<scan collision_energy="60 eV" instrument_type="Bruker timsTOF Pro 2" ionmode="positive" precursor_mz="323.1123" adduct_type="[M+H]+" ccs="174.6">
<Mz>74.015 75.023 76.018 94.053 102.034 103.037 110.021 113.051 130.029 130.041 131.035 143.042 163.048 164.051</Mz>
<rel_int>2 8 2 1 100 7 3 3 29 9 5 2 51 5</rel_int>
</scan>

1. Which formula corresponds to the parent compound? C15H13F3N4O
2. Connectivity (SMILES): CN(Cc1nccn1CC(F)(F)F)C(=O)c1cccc(C#N)c1
